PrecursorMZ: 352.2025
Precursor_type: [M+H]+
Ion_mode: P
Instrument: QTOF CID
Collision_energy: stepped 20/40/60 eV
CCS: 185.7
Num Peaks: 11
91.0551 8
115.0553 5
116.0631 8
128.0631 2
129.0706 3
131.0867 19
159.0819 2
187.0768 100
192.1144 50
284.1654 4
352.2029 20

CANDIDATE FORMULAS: C21H25N3O2 (+1.6 ppm), C15H27F2N3O4 (-5.0 ppm), C13H30ClN7S (-5.6 ppm), C16H23F2N7 (-8.8 ppm); 34 CHNOPSFCl formulas within 10 ppm
FORMULA: C21H25N3O2
FRAGMENTS: 192.1144 C10H14N3O+; 187.0768 C12H11O2+; 131.0867 C10H11+
SMILES: Cc1ccc(C)c2c(C)c(C(=O)N3CCC(Cn4cccn4)CC3)oc12
